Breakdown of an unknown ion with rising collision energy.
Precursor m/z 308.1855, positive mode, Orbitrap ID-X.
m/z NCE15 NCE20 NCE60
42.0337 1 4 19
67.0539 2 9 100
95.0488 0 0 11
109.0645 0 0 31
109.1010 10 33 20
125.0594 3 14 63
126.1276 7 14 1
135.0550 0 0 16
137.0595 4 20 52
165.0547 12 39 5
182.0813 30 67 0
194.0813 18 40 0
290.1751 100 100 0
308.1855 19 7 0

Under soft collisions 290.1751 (C17H24NO3+) leads; under hard collisions 67.0539 (C5H7+) leads.
1. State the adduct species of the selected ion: [M+H]+
2. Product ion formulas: 290.1751 C17H24NO3+; 194.0813 C10H12NO3+; 182.0813 C9H12NO3+; 165.0547 C9H9O3+; 137.0595 C8H9O2+; 126.1276 C8H16N+; 125.0594 C7H9O2+; 109.1010 C8H13+
3. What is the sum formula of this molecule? C17H25NO4
4. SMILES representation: COc1cccc(OCC(=O)NCC(O)C2CCCCC2)c1
